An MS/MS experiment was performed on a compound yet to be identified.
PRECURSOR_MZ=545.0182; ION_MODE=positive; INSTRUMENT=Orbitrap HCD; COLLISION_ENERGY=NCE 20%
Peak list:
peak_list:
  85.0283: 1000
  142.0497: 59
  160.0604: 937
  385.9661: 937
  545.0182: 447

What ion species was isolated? [M+H]+
Which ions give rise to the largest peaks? 385.9661 C12H10ClIN5+; 160.0604 C6H10NO4+; 142.0497 C6H8NO3+; 85.0283 C4H5O2+
Molecular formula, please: C18H18ClIN6O4
Chemotaxonomic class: Nucleosides, nucleotides, and analogues / Purine nucleosides
Q: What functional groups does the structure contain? amide; alcohol; benzene ring; imidazole; pyrimidine; aryl chloride
Molecule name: 2-Cl-IB-Meca
Assigned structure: CNC(=O)C1OC(n2cnc3c(NCc4cccc(I)c4)nc(Cl)nc32)C(O)C1O
